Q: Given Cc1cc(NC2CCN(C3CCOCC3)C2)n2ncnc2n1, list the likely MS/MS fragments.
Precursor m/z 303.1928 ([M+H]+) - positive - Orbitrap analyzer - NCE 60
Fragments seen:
<Mz>41.0385 43.0177 55.0540 57.0696 67.0539 70.0648 82.0647 84.0804 110.0960 135.0660 150.0772 174.0772</Mz>
<intensity>81 231 436 264 491 999 134 215 571 97 329 87</intensity>
